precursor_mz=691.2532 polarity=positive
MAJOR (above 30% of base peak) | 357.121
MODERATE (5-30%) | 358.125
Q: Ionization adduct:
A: [2M+Na]+
Q: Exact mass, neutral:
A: 334.1317
Q: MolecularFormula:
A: C20H18N2O3
Q: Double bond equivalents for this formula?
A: 13
Q: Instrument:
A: Bruker timsTOF Pro 2
Q: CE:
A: 20 eV
Q: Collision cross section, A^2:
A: 256.6
